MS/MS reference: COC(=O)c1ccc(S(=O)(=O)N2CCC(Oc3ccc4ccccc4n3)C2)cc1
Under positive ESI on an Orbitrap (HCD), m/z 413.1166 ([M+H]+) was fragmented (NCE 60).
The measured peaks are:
68.049	10
95.049	7
103.017	32
111.044	13
120.020	7
121.039	6
125.059	4
128.049	6
135.044	54
146.060	100
153.054	23
163.050	66
